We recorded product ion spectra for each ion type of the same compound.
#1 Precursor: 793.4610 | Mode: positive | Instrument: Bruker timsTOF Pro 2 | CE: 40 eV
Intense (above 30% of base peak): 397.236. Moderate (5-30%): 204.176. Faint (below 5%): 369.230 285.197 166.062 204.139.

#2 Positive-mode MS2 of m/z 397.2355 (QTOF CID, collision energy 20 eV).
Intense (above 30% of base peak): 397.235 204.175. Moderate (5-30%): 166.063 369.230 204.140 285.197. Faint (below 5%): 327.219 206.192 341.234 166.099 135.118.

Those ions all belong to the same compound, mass 396.2269 from 793.4610 as [2M+H]+; 396.2282 from 397.2355 as [M+H]+.
1. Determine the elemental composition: C21H28N6O2
2. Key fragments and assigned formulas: from the [2M+H]+ precursor, 397.236 C21H29N6O2+; 204.176 C14H22N+
3. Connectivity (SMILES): Cc1nc(Cn2cc(C(=O)N3CCC4(CC3)C3CC5CC(C3)CC4C5)nn2)no1
